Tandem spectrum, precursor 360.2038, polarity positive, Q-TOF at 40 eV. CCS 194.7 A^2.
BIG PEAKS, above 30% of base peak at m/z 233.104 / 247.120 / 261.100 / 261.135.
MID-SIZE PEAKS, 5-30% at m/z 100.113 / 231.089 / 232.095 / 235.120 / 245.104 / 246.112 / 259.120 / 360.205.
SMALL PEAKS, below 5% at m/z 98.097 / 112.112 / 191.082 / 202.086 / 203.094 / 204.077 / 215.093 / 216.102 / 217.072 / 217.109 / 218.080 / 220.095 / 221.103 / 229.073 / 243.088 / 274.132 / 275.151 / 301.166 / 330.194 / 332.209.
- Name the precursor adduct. [M+H]+
- Which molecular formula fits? C18H25N5O3
- Compound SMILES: COc1cc2nc(N3CCN(CC(C)C)C(=O)C3)nc(N)c2cc1OC
